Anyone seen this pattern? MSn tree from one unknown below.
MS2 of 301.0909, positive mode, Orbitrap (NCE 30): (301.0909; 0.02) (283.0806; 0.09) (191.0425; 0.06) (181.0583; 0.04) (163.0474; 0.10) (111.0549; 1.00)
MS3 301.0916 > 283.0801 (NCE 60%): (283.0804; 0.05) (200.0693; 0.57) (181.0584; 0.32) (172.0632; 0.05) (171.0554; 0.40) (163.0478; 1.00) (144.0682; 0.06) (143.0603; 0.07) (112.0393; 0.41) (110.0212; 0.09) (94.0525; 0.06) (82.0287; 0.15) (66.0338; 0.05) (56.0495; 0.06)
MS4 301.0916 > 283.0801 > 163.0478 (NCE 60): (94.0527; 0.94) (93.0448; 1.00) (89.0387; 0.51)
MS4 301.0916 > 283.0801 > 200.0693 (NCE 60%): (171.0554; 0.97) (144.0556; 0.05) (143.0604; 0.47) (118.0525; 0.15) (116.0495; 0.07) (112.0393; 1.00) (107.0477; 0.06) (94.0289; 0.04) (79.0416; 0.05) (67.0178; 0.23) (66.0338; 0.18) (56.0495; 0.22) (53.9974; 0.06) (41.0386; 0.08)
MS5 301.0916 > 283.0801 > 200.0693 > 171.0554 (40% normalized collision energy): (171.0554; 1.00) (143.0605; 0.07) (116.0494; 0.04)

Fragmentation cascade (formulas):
C12H12F3N4O2+ -(H2O)-> C12H10F3N4O+ -(C6H4N2O)-> C6H6F3N2+
C12H12F3N4O2+ -(H2O)-> C12H10F3N4O+ -(C2H2F3)-> C10H8N4O+ -(HN2)-> C10H7N2O+
Adduct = [M+H]+
Formula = C12H11F3N4O2
Smiles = O=C(Cc1ccn(CC(F)(F)F)n1)Nc1ncccc1O
